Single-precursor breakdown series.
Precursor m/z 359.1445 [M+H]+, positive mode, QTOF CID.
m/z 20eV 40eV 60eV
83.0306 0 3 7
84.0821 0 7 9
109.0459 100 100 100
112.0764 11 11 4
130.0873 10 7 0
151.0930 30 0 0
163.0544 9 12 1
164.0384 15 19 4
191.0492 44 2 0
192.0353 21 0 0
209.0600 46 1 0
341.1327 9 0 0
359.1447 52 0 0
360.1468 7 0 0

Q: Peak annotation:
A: 164.0384 C5H10NO3S+, 151.0930 C10H12F+, 112.0764 C6H10NO+, 109.0459 C7H6F+
Q: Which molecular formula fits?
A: C16H23FN2O4S
Q: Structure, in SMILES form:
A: CCC(Cc1ccc(F)cc1)NS(=O)(=O)N1CCC(C(=O)O)CC1
